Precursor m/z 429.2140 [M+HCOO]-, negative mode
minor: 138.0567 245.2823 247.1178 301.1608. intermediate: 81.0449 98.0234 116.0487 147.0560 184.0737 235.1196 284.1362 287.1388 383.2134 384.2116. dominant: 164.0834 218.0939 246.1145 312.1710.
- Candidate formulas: C21H28N4O3 (-0.9 ppm), C18H29FN4O4 (-3.9 ppm), C19H33N2O4P (-5.2 ppm), C21H28F4N2 (-8.0 ppm), C15H34FN4O2PS (+8.8 ppm); 59 CHNOPSFCl formulas within 10 ppm
- Deduce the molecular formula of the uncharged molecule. C21H28N4O3
- Can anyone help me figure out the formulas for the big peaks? 312.1710 C18H22N3O2-; 287.1388 C16H19N2O3-; 246.1145 C14H16NO3-; 235.1196 C11H15N4O2-; 218.0939 C11H12N3O2-; 164.0834 C8H10N3O-; 147.0560 C8H7N2O-; 98.0234 C4H4NO2-
- Translate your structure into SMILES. CCOCc1ccccc1CNC(=O)C1CC(=O)N(CC)C1c1nccn1C
- Instrument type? Bruker timsTOF Pro 2
- CE: 40 eV
- Collision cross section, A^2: 201.7
